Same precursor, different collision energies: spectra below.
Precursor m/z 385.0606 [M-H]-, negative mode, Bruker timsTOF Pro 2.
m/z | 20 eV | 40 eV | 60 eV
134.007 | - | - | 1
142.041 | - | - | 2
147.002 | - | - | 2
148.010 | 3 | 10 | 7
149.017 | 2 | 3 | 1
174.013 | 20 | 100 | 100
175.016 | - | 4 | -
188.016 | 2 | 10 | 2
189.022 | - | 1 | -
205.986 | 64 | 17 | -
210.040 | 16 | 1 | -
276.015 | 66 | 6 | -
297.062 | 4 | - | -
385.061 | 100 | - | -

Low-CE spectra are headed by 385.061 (C18H14FN4OS2-); high-CE spectra are headed by 174.013 (C8H4N3S-).
- Major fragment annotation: 276.015 C11H8N4OS2-, 210.040 C10H9FNOS-, 205.986 C8H4N3S2-, 174.013 C8H4N3S-
- What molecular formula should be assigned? C18H15FN4OS2
- Annotated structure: CC(Sc1nnc2sc3ccccc3n12)C(=O)NCc1ccc(F)cc1
